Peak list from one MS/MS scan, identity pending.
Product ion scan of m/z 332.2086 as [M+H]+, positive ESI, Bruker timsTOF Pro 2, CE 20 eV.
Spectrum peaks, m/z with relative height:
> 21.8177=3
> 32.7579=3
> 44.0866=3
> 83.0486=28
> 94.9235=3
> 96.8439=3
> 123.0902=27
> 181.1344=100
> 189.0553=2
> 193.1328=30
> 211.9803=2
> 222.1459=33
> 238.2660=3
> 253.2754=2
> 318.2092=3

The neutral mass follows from [M+H]+ as 332.2086 - 1.0073 = 331.2013 Da.
How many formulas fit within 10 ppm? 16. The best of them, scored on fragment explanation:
C17H25N5O2 +1.5 ppm, 89%
C14H26FN5O3 -1.9 ppm, 90%
C14H29N5O2S -8.7 ppm, 90%
C12H23F2N9 -9.4 ppm, 90%
Fragment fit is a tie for C17H25N5O2 and C12H23F2N9. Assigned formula C17H25N5O2 (+1.5 ppm, RDBE 8).
Product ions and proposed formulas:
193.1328 C11H17N2O+, loss of C6H9N3O
181.1344 C10H17N2O+, loss of C7H9N3O
123.0902 C7H11N2+, loss of C10H15N3O2
83.0486 C5H7O+, loss of C12H19N5O
Record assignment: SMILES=Cc1nn(C)c(C)c1C1OCCC1CNC(=O)c1n[nH]c(C)c1C; formula=C17H25N5O2
